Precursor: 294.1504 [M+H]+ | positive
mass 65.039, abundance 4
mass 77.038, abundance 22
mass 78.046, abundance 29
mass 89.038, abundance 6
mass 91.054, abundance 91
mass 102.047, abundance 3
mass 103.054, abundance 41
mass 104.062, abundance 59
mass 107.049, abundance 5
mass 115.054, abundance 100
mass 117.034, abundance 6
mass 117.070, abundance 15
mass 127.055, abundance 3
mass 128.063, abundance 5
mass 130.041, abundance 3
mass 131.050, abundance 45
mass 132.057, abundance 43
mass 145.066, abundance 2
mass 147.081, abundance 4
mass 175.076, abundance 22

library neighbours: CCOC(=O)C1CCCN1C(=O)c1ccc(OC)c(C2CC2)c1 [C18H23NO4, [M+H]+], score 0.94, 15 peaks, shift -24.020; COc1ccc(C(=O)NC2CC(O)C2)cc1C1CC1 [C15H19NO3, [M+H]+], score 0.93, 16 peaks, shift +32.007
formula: C16H20FNO3
groups: amide, alcohol, methoxy, benzene ring, pyrrolidine
smiles: COc1ccc(C(=O)N2CC(F)CC2CO)cc1C1CC1
instrument: Bruker timsTOF Pro 2
collision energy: 60 eV
ccs: 170.6
